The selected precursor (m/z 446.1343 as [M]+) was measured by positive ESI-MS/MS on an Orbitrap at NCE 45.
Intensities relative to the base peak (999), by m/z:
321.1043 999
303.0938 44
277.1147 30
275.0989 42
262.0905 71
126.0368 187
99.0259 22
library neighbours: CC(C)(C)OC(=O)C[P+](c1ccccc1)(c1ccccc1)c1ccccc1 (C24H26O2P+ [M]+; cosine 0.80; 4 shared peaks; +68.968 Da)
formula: C26H25NO2PS+
precursor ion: C26H25NO2PS+
smiles: Cc1ncsc1CCOC(=O)C[P+](c1ccccc1)(c1ccccc1)c1ccccc1
